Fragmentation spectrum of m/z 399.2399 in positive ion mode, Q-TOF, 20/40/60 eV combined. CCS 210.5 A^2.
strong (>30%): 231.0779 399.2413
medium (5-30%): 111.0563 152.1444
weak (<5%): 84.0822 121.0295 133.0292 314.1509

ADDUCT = [M+H]+
FORMULA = C22H30N4O3
SMILES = CCc1nc(COc2ccc(C(=O)NC3CCN(C4CCCC4)CC3)cc2)no1
